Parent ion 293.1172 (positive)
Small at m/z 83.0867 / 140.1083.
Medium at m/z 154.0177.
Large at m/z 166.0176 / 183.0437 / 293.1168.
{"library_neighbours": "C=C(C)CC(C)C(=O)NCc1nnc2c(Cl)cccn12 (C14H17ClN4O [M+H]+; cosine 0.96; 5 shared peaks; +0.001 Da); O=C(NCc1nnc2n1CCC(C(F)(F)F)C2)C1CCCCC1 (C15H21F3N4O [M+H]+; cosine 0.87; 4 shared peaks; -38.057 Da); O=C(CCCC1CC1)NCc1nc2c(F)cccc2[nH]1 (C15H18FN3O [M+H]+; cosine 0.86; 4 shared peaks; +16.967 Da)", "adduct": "[M+H]+", "candidate_formulas": "C10H18FN4O3P (-0.5 ppm), C14H17ClN4O (+2.9 ppm), C12H13FN6O2 (+5.2 ppm), C7H13F5N6O (+9.7 ppm); 39 CHNOPSFCl formulas within 10 ppm", "formula": "C14H17ClN4O", "precursor_ion": "C14H18ClN4O+", "smiles": "C=C(C)CC(C)C(=O)NCc1nnc2ccc(Cl)cn12", "instrument": "Bruker timsTOF Pro 2", "collision_energy": "20 eV", "ccs": "165.7"}
